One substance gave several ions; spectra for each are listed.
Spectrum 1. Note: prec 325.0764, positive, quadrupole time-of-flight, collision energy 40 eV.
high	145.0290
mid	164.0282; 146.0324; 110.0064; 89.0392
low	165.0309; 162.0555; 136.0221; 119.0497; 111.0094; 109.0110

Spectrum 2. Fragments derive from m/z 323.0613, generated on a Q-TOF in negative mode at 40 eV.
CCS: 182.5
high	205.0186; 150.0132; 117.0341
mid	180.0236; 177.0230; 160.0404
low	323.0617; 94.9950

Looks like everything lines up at 324.0691 from 325.0764 as [M+H]+, 324.0686 from 323.0613 as [M-H]- neutral.
Formula	C16H12N4O2S
Fragments	from the [M+H]+ precursor, 164.0282 C7H6N3S+; 145.0290 C9H5O2+; 89.0392 C7H5+
Smiles	O=C(NCc1nc(-c2cccs2)n[nH]1)c1cc2ccccc2o1
